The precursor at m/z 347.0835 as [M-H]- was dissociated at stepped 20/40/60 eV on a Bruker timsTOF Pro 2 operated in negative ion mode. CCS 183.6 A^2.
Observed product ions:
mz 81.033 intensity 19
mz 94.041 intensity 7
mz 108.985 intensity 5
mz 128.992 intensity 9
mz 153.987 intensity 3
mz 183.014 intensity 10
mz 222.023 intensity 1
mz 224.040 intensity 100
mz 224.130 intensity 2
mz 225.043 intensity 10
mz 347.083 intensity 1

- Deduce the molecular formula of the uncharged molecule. C15H14ClFN6O
- Enter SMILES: Cn1cc(NC(=O)Nc2ccnn2Cc2ccc(Cl)c(F)c2)cn1
